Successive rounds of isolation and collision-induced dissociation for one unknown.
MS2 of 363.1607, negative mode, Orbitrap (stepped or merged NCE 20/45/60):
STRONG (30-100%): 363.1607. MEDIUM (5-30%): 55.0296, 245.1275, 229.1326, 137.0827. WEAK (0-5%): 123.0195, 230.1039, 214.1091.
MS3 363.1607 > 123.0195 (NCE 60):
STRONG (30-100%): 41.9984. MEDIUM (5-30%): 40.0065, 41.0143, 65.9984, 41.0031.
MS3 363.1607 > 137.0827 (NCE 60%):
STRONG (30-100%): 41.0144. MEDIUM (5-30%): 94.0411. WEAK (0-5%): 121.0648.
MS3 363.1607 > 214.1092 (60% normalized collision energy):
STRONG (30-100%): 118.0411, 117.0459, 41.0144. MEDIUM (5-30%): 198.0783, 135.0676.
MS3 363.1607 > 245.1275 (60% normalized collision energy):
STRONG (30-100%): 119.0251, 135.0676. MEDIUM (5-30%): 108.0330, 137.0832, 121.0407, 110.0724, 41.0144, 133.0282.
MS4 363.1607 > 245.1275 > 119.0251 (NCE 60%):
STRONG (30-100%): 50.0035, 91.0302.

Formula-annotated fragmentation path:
C16H23N6O2S- -(C10H14N2O2S)-> C6H9N4-
C16H23N6O2S- -(C5H11NO2S)-> C11H12N5-
1. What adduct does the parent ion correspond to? [M-H]-
2. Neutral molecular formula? C16H24N6O2S
3. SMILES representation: c1(CNc2ccc(S(=O)(=O)N3CCCC3)cn2)nnc(C(C)C)n1C
